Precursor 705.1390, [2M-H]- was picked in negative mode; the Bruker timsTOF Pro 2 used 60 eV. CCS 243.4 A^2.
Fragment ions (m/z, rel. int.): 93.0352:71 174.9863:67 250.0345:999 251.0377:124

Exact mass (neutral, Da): 353.0733. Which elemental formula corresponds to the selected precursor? C32H31F2N2O10S2-. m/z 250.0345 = C12H9FNO2S-. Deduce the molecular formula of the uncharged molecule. C16H16FNO5S. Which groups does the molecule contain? carboxylic acid; alcohol; aniline nitrogen; sulfonamide; benzene ring; aryl fluoride. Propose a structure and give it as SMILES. CC(O)CN(c1ccccc1)S(=O)(=O)c1ccc(F)c(C(=O)O)c1.
